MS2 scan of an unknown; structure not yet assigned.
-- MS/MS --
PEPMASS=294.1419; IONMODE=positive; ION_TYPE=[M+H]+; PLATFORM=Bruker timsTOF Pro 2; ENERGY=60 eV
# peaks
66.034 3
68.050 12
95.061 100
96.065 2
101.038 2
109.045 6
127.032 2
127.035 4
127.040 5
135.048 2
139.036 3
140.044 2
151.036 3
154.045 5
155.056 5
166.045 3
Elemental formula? C15H17F2N3O. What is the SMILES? Cc1c[nH]nc1CN1CCOC(c2ccc(F)c(F)c2)C1. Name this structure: 2-(3,4-difluorophenyl)-4-[(4-methyl-1H-pyrazol-3-yl)methyl]morpholine.
